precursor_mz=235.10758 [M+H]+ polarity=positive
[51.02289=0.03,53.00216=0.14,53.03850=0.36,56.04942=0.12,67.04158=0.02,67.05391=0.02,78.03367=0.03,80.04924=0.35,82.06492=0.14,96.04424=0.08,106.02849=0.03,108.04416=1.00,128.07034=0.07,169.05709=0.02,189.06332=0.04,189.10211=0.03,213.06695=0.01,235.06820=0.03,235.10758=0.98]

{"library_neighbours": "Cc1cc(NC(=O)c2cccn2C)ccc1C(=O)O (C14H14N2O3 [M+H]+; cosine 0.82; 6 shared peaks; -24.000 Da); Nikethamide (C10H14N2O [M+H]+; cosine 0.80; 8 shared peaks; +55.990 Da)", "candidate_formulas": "C10H16F2N2S (+0.3 ppm), C12H14N2O3 (-0.6 ppm), C7H15ClN6O (+3.1 ppm), C6H15N6O2P (+3.8 ppm), C7H14F4N2O2 (+5.0 ppm)", "formula": "C12H14N2O3", "precursor_ion": "C12H15N2O3+", "fragments": "108.04416 C6H6NO+; 80.04924 C5H6N+; 53.03850 C4H5+", "groups": "carboxylic acid, amide, pyridine, piperidine", "smiles": "O=C(O)C1CCN(C(=O)c2cccnc2)CC1", "instrument": "Orbitrap ID-X, MSn scans merged into one pseudo-MS2", "collision_energy": "stepped or merged NCE 20/40/45/60"}
